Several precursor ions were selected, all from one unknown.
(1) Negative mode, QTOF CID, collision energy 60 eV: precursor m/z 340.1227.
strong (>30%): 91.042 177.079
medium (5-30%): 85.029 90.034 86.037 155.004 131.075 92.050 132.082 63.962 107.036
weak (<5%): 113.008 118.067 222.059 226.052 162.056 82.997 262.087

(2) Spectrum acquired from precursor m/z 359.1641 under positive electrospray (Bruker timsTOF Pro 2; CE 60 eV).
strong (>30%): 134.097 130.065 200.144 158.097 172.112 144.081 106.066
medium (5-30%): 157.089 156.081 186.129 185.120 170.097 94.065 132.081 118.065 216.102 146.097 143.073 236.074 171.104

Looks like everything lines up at 341.1300 from 340.1227 as [M-H]-, 341.1303 from 359.1641 as [M+NH4]+ neutral.
Composition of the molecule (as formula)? C16H23NO5S. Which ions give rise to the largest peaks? from the [M-H]- precursor, 155.004 C6H5NO2S-, 131.075 C9H9N-, 90.034 C6H4N-, 86.037 C4H6O2-, 85.029 C4H5O2-. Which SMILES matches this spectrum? O=C(O)C(C)(C)c1ccc(NS(=O)(=O)CC2(OC)CCC2)cc1. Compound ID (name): 2-{4-[(1-methoxycyclobutyl)methanesulfonamido]phenyl}-2-methylpropanoic acid.
